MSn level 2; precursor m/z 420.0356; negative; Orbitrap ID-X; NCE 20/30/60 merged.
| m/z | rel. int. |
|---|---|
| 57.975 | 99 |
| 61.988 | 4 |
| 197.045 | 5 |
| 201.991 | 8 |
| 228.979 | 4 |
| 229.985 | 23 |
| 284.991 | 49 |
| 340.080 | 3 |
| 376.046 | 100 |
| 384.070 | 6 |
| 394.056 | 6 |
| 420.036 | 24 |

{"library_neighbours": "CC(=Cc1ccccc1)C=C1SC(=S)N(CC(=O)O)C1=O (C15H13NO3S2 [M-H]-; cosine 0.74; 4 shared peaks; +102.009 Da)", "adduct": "[M-H]-", "formula": "C22H15NO4S2", "neutral_losses": "CO2 (carbon dioxide) to 376.046", "rdbe": "16", "name": "Leukadherin-1", "smiles": "O=C(O)c1ccc(-c2ccc(C=C3SC(=S)N(Cc4ccccc4)C3=O)o2)cc1"}
